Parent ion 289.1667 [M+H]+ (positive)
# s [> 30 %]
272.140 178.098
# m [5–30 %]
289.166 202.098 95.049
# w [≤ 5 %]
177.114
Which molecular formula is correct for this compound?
C15H20N4O2
Proposed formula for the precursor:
C15H21N4O2+
Label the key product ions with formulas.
272.140 C15H18N3O2+; 202.098 C11H12N3O+; 178.098 C9H12N3O+; 95.049 C6H7O+
Neutral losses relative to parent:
H3N (ammonia) to 272.140
Functional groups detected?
amide; piperidine; pyrazole; alkyne
Annotation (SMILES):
n1cc(C(N)=O)c(C2CCCCN2C(=O)C#CC(C)C)[nH]1
MS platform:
Bruker timsTOF Pro 2
Collision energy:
20 eV
Collision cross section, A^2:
172.3
